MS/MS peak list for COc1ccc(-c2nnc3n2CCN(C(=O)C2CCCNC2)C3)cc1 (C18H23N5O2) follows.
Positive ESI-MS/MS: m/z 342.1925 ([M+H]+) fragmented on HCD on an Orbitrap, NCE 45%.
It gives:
{231.1239,100% 84.0806,58% 188.0818,13% 112.0756,12% 342.1919,8% 56.0494,8% 206.0924,7% 243.1240,5% 44.0495,3% 98.0599,3% 325.1655,2% 167.1178,2%}
